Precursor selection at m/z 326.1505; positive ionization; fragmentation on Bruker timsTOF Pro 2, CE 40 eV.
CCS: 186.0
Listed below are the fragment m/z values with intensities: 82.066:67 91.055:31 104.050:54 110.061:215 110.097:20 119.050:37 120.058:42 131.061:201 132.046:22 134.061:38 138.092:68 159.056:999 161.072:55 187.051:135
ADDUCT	[M+H]+
NEUTRAL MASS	325.1426
PRECURSOR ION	C18H20N3O3+
FRAGMENTS	187.051 C10H7N2O2+; 161.072 C9H9N2O+; 159.056 C9H7N2O+; 138.092 C8H12NO+; 131.061 C8H7N2+; 110.061 C6H8NO+; 104.050 C7H6N+; 82.066 C5H8N+
DIAGNOSTIC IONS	91.055 = benzyl/tropylium
FORMULA	C18H19N3O3
RDBE	11
GROUPS	benzene ring
SMILES	CCc1noc(CC)c1Cc1nc(-c2ccc3c(c2)CCO3)no1
